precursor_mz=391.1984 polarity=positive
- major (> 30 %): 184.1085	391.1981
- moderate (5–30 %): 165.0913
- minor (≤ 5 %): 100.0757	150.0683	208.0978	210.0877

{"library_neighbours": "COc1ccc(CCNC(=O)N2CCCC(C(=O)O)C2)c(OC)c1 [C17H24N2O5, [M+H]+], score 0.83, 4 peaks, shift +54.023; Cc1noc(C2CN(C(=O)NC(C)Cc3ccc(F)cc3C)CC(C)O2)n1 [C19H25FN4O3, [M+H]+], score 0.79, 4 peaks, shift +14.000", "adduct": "[M+H]+", "candidate_formulas": "C19H26N4O5 (+2.1 ppm), C17H31FN4OS2 (-3.1 ppm), C15H28FN6O3P (-8.5 ppm); 87 CHNOPSFCl formulas within 10 ppm", "formula": "C19H26N4O5", "groups": "methoxy; urea; benzene ring; morpholine", "smiles": "COc1ccc(OC)c(CCNC(=O)N2CC(C)OC(c3nc(C)no3)C2)c1", "instrument": "Bruker timsTOF Pro 2", "collision_energy": "20 eV", "ccs": "183.8"}
